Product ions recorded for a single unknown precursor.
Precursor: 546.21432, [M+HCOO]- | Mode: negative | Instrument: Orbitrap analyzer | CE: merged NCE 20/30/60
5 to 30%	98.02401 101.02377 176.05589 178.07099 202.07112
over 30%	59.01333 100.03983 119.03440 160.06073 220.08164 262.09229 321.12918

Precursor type [M+HCOO]-; M(neutral) = 546.21432 - 44.9982 = 501.2161 Da.
For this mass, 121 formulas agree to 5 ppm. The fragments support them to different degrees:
C27H32FNO7 -0.3 ppm, 100%
C23H28F5N5O2 -0.4 ppm, 100%
C23H31N7O4S +0.6 ppm, 100%
C18H35N3O13 -1.7 ppm, 100%
Candidate C18H35N3O13 preferred (-1.7 ppm, RDBE 3); candidates such as C27H32FNO7 achieve the same coverage only with more heteroatom kinds.
Interpreting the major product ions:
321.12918 C12H21N2O8-, loss of C7H15NO7
262.09229 C10H16NO7-, loss of C9H20N2O8
220.08164 C8H14NO6-, loss of C11H22N2O9
160.06073 C6H10NO4-, loss of C13H26N2O11
119.03440 C4H7O4-, loss of C15H29N3O11
100.03983 C4H6NO2-, loss of C15H30N2O13
59.01333 C2H3O2-, loss of C17H33N3O13; acetate or sugar cross-ring ion
Compound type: Organic oxygen compounds > Organooxygen compounds > Carbohydrates and carbohydrate conjugates
Which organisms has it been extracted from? Mycosphaerella pinodes
The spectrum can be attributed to D-Glucosaminide, C18H35N3O13, NC1C(OC2C(CO)OC(OC3C(CO)OC(O)C(N)C3O)C(N)C2O)OC(CO)C(O)C1O.
